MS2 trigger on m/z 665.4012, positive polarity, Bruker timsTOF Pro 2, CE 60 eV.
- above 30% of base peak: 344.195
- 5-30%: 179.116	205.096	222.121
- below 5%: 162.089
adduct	[2M+Na]+
neutral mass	321.2052
formula	C17H27N3O3
fragments	344.195 C17H27N3NaO3+; 222.121 C9H17N3NaO2+; 205.096 C9H14N2NaO2+; 179.116 C8H16N2NaO+
smiles	Cc1cc(C(C)NC(=O)NCCC(=O)NC2CCCC2)c(C)o1
